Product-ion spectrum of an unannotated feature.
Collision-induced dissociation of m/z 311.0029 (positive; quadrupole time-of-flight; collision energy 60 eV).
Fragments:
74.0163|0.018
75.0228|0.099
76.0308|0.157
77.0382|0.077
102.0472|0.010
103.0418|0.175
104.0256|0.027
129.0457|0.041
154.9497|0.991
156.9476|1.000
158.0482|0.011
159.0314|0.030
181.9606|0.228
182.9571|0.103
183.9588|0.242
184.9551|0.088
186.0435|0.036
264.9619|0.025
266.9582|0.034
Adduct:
[M+H]+
Elemental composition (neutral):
C12H11BrN2O3
Elucidated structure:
CCOC(=O)c1nn(-c2ccc(Br)cc2)cc1O
